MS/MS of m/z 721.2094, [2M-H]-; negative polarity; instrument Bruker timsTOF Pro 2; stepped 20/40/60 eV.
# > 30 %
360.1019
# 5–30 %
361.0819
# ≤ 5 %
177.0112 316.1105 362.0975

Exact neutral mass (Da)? 361.1081
Give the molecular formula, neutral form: C19H20ClNO4
Formula, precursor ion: C38H39Cl2N2O8-
Best-matching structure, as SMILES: O=C(O)CCC1CCCN(C(=O)c2ccc(-c3ccccc3Cl)o2)C1
Identify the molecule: 3-{1-[5-(2-chlorophenyl)furan-2-carbonyl]piperidin-3-yl}propanoic acid
